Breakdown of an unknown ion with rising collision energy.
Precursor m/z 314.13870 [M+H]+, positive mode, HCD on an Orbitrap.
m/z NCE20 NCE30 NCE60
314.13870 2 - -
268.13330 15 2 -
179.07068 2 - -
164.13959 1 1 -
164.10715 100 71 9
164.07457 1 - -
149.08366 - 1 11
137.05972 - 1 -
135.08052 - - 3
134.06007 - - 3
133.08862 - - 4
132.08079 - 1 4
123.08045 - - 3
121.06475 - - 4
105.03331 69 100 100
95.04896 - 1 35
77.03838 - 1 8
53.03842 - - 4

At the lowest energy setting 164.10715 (C10H14NO+) is the base peak; at the highest, 105.03331 (C7H5O+) is.
fragments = 268.13330 C17H18NO2+, 164.10715 C10H14NO+, 149.08366 C9H11NO+, 105.03331 C7H5O+, 95.04896 C6H7O+
formula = C18H19NO4
smiles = c1cccc(OC)c1CC(C(=O)O)N(C)C(=O)c1ccccc1
